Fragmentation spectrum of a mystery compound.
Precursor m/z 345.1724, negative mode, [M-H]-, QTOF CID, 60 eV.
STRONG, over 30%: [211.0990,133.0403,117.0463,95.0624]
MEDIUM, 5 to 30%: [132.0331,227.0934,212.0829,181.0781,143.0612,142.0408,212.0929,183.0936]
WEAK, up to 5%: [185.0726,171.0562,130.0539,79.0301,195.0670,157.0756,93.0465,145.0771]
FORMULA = C21H22N4O
SMILES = Cc1[nH]nc(C(=O)Nc2ccccc2N2CCc3ccccc3C2)c1C
